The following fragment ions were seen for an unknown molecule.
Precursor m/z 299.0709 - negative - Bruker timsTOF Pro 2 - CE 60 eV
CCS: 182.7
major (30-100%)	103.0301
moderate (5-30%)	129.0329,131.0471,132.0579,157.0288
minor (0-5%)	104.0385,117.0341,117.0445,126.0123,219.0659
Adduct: [M-H]-
Formula: C15H13ClN4O
Smiles: CN(CC(=O)Nc1cccc(Cl)c1)c1ccc(C#N)nc1
